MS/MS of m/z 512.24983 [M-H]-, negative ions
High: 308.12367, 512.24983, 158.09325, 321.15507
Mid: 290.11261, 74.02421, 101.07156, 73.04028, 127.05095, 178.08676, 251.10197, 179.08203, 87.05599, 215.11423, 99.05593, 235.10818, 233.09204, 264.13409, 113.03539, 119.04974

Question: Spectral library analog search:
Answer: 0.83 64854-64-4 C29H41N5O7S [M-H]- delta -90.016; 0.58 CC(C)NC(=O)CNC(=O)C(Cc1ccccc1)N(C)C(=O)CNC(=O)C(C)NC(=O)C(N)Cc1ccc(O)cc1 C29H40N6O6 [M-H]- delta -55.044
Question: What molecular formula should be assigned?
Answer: C26H35N5O6
Question: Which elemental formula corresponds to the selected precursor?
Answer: C26H34N5O6-
Question: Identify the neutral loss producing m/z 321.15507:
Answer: C11H13NO2
Question: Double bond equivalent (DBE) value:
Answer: 12
Question: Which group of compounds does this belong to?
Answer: Organic acids and derivatives > Carboxylic acids and derivatives > Amino acids, peptides, and analogues
Question: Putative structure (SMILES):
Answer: CC(NC(=O)C(N)Cc1ccc(O)cc1)C(=O)NCC(=O)N(C)C(Cc1ccccc1)C(=O)NCCO
Question: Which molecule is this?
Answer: DAMGO
Question: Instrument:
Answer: Orbitrap ID-X
Question: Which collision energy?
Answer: NCE 20/30/60 merged
